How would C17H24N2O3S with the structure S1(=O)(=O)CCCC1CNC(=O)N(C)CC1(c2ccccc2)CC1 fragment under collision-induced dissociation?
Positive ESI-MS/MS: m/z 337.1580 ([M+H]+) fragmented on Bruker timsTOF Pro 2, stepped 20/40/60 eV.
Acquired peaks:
91.0553, int 376 <C7H7+> / 103.0553, int 137 <C8H7+>
116.0628, int 82 <C9H8+> / 129.0707, int 108 <C10H9+>
131.0849, int 591 <C10H11+> / 133.0893, int 127 <C9H11N+>
150.0593, int 209 <C5H12NO2S+> / 159.0686, int 73 <C10H9NO+>
160.1131, int 114 <C11H14N+> / 162.1288, int 608 <C11H16N+>
188.1080, int 1000 <C12H14NO+> / 337.1589, int 447 <C17H25N2O3S+>
